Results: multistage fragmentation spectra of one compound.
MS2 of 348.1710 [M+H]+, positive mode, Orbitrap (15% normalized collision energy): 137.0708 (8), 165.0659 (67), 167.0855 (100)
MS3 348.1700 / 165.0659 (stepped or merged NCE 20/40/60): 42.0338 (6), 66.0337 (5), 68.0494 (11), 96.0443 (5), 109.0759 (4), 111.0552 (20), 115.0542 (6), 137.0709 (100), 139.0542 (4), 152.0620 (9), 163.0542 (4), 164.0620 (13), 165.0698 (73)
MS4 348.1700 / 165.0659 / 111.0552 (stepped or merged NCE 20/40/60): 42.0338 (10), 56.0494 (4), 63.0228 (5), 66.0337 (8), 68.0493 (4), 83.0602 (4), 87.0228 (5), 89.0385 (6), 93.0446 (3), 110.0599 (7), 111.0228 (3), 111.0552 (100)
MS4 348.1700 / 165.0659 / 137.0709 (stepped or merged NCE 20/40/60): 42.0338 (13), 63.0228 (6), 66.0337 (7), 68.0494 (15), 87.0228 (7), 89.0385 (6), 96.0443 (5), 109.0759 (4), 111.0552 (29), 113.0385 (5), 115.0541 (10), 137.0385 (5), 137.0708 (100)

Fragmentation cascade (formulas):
C21H22N3O2+, minus C13H13N gives C8H9N2O2+, minus C3H2O gives C5H7N2O+
C21H22N3O2+, minus C13H13N gives C8H9N2O2+, minus CO gives C7H9N2O+
- Proposed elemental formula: C21H21N3O2
- Structure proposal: Cc1ccc(=O)n(C(C)C(=O)NC(c2ccccc2)c2ccccc2)n1
